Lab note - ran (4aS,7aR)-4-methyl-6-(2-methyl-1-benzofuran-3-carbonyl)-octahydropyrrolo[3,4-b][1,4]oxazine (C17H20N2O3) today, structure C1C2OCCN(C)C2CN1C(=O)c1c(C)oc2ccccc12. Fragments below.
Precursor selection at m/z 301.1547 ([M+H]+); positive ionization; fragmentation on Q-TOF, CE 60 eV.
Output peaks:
strong (>30%): 77.0384 [C6H5+] 103.0545 [C8H7+] 159.0444 [C10H7O2+]
medium (5-30%): 102.0463 [C8H6+] 131.0495 [C9H7O+]
